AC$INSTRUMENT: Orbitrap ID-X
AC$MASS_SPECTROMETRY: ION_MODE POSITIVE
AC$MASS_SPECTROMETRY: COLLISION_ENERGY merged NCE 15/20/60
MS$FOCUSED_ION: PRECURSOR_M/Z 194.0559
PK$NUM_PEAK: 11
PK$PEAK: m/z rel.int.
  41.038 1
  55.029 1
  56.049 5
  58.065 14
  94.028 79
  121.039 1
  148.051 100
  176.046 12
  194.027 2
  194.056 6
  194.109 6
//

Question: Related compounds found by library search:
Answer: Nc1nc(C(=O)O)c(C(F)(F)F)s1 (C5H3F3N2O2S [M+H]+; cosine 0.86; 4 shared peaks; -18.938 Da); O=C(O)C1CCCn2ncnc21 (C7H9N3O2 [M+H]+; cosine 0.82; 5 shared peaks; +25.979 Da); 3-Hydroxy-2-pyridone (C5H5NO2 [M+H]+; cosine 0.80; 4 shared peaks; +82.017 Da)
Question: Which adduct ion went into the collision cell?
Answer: [M+H]+
Question: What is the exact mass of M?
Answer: 193.0487
Question: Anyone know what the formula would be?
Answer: C8H7N3O3
Question: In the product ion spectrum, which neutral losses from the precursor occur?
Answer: H2O (water) to 176.046, CH2O2 (formic acid (or H2O + CO)) to 148.051
Question: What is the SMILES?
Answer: c1(=O)c2cccn2cnn1CC(=O)O
